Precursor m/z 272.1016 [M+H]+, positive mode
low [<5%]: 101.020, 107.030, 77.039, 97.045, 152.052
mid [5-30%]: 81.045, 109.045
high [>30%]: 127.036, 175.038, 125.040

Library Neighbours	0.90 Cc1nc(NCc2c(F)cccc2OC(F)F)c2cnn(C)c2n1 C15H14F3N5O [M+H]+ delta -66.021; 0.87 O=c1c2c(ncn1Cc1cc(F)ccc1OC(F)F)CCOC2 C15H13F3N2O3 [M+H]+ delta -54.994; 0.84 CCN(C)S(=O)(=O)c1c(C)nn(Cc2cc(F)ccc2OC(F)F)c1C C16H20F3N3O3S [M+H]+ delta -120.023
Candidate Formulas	C12H12F3N3O (+4.0 ppm), C10H17N5S2 (+6.6 ppm), C15H11F2N3 (+8.2 ppm); 25 CHNOPSFCl formulas within 10 ppm
Formula	C12H12F3N3O
Fragments	175.038 C8H6F3O+, 125.040 C7H6FO+, 109.045 C7H6F+, 81.045 C4H5N2+
Diagnostic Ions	109.045 = fluorobenzyl
Smiles	FC(F)Oc1cccc(F)c1CNCc1cc[nH]n1
Instrument	Bruker timsTOF Pro 2
Collision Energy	40 eV
